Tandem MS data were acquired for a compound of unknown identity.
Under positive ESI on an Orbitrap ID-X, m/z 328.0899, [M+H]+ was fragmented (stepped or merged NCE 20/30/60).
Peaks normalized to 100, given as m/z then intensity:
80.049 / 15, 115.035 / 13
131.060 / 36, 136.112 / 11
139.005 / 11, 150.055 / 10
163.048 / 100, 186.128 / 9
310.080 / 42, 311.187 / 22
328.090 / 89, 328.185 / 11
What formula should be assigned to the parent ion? C14H13F3N3O3+. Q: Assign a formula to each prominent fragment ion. 310.080 C14H11F3N3O2+, 163.048 C6H6F3N2+, 150.055 C8H8NO2+, 80.049 C5H6N+. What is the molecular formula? C14H12F3N3O3. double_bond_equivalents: 9. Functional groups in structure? amide; benzene ring; pyrazole; trifluoromethyl. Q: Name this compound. N-(1,3-benzodioxol-5-yl)-2-[5-methyl-3-(trifluoromethyl)-1H-pyrazol-1-yl]acetamide. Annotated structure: Cc1cc(C(F)(F)F)nn1CC(=O)Nc1ccc2c(c1)OCO2.
